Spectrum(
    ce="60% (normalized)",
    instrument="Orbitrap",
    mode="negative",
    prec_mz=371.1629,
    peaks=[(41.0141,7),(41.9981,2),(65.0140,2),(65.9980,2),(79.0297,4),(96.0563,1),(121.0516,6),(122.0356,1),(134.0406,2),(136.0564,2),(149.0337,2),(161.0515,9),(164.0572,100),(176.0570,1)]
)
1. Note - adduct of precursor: [M-H]-
2. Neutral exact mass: 372.1710
3. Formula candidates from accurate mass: C18H21FN6O2 (-2.2 ppm), C20H24F4O2 (-2.9 ppm), C19H30FO2PS (+3.7 ppm), C20H25ClN4O (-4.1 ppm); 41 CHNOPSFCl formulas within 5 ppm
4. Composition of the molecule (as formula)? C18H21FN6O2
5. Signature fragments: 41.9981 = cyanate
6. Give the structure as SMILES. Cn1ncc2c(=O)[nH]c(NCC(c3ccc(F)cc3)N3CCOCC3)nc21
